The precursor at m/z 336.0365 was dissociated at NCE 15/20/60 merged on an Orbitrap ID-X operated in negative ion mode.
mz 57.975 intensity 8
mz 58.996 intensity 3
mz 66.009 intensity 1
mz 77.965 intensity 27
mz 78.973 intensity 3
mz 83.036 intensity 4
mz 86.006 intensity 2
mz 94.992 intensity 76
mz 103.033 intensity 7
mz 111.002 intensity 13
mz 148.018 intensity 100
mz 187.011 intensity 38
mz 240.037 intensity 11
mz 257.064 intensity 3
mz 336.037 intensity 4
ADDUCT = [M-H]-
FORMULA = C8H15N7O2S3
PRECURSOR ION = C8H14N7O2S3-
FRAGMENTS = 257.064 C8H13N6S2-; 240.037 C8H10N5S2-; 187.011 C5H7N4S2-; 148.018 C3H6N3O2S-; 111.002 C4H3N2S-; 103.033 C3H7N2S-; 77.965 NO2S-
RDBE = 5
CLASS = Thiazoles
NAME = famotidine
SMILES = NC(N)=Nc1nc(CSCCC(N)=NS(N)(=O)=O)cs1
